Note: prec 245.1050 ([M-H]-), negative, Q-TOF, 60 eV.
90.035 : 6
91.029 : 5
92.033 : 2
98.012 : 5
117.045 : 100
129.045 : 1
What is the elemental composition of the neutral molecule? C12H14N4O2. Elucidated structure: C(=O)(NC(CC)C(N)=O)c1cnc2ccccn12. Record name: (2R)-2-({imidazo[1,2-a]pyridin-3-yl}formamido)butanamide.
